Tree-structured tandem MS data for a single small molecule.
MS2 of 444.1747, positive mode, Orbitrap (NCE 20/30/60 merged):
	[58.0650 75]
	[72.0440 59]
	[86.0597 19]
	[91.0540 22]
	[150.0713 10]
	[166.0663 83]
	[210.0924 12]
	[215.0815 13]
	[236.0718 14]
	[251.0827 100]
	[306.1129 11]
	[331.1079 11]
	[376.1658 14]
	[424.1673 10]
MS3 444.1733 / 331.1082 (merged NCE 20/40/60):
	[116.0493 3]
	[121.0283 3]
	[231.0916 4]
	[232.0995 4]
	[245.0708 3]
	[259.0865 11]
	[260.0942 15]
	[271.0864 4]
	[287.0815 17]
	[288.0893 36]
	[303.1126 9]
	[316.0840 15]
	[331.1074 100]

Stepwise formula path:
C23H24F2N3O4+, minus C3H9F2NO gives C20H15N2O3+
Q: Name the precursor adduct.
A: [M+H]+
Q: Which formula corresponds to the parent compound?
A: C23H23F2N3O4
Q: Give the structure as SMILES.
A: n1c(C2(c3cccc(OC)c3)CC2)noc1C(F)(F)c1ccccc1OCC(=O)N(C)C
